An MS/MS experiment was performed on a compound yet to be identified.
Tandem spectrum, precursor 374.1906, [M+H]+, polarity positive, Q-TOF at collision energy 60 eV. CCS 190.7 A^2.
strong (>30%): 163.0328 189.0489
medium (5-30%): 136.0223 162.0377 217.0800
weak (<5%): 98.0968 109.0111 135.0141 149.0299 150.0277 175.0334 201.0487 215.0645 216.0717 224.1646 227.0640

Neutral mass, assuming [M+H]+: 374.1906 - 1.0073 = 373.1833 Da.
Accurate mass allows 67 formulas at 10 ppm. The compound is C20H27N3O2S (+2.5 ppm, 9 rings plus double bonds).
Subformula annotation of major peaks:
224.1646 C13H22NO2+, loss of C7H6N2S
217.0800 C12H13N2S+, loss of C8H15NO2
216.0717 C12H12N2S+, loss of C8H16NO2
215.0645 C12H11N2S+, loss of C8H17NO2
189.0489 C10H9N2S+, loss of C10H19NO2
175.0334 C9H7N2S+, loss of C11H21NO2
163.0328 C8H7N2S+, loss of C12H21NO2
162.0377 C9H8NS+, loss of C11H20N2O2
136.0223 C7H6NS+, loss of C13H22N2O2
Confirmed: COCC1CCCN(C(=O)C2CCN(c3nc4ccccc4s3)CC2)C1 (C20H27N3O2S).
